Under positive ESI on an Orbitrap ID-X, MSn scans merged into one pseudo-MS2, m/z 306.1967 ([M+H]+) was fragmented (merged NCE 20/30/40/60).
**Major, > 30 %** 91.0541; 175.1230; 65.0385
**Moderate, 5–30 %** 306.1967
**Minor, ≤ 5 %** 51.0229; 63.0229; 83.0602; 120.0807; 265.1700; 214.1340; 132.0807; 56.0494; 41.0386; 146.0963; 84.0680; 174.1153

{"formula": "C20H23N3", "rdbe": "11", "groups": "tertiary amine; nitrile; benzene ring; piperazine", "smiles": "N#CCC1CN(Cc2ccccc2)CCN1Cc1ccccc1"}
